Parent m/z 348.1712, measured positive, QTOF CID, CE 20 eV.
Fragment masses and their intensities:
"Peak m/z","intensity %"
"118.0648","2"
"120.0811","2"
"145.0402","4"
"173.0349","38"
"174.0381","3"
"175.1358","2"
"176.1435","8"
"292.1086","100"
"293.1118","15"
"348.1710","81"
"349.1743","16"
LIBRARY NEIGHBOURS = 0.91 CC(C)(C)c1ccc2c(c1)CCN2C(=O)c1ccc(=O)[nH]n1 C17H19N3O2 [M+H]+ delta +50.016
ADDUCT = [M+H]+
FORMULA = C21H21N3O2
PRECURSOR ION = C21H22N3O2+
FRAGMENTS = 292.1086 C17H14N3O2+, 176.1435 C12H18N+, 173.0349 C9H5N2O2+
NEUTRAL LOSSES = C4H8 (butene) to 292.1086
GROUPS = amide; benzene ring
SMILES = CC(C)(C)c1ccc2c(c1)CCN2C(=O)c1n[nH]c(=O)c2ccccc12
NAME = 4-(5-tert-butyl-2,3-dihydro-1H-indole-1-carbonyl)-1,2-dihydrophthalazin-1-one
